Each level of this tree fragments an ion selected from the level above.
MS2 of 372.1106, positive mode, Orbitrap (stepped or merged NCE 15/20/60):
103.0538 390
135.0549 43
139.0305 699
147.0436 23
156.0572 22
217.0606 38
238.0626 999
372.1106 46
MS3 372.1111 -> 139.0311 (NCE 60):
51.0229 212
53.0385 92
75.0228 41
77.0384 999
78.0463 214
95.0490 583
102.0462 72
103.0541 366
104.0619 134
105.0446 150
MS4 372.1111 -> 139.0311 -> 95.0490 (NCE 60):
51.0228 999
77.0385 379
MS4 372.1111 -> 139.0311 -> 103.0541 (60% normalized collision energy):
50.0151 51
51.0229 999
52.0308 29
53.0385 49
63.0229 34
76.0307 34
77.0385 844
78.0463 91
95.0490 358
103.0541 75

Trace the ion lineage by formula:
C19H19ClN3O3+ -(C11H11N3O3)-> C8H8Cl+ -(ClH)-> C8H7+
adduct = [M+H]+
formula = C19H18ClN3O3
class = Benzisoxazoles
smiles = O=C(CCC(=O)Nc1noc2ccccc12)NCCc1ccc(Cl)cc1
name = N-(1,2-BENZOXAZOL-3-YL)-N'-[2-(4-CHLOROPHENYL)ETHYL]BUTANEDIAMIDE
